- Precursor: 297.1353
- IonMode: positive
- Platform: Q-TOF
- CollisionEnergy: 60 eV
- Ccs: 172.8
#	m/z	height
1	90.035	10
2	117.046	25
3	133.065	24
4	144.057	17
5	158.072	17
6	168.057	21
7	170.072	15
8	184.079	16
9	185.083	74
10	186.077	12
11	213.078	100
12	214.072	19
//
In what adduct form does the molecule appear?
[M+H]+
Chemical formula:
C16H16N4O2
Identify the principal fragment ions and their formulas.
213.078 C11H9N4O+; 185.083 C10H9N4+; 170.072 C10H8N3+; 168.057 C10H6N3+; 158.072 C9H8N3+; 144.057 C8H6N3+; 117.046 C7H5N2+; 90.035 C6H4N+
Structure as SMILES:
C1(C#N)(c2nc(-c3ccc(NC(C)=O)cc3)no2)CCCC1
Assigned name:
N-{4-[5-(1-cyanocyclopentyl)-1,2,4-oxadiazol-3-yl]phenyl}acetamide
